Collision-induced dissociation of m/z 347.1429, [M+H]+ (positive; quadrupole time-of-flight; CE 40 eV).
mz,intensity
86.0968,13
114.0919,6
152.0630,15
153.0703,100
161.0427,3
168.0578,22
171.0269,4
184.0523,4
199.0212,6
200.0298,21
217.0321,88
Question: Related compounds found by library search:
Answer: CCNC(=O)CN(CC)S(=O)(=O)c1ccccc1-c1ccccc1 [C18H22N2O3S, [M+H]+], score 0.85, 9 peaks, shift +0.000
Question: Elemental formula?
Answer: C18H22N2O3S
Question: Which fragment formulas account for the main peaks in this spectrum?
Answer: 217.0321 C12H9O2S+, 200.0298 C12H8OS+, 199.0212 C12H7OS+, 171.0269 C11H7S+, 153.0703 C12H9+, 152.0630 C12H8+, 114.0919 C6H12NO+, 86.0968 C5H12N+
Question: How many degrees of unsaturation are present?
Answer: 9
Question: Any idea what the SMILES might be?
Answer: CN(C)C(=O)C(C)(C)NS(=O)(=O)c1ccccc1-c1ccccc1
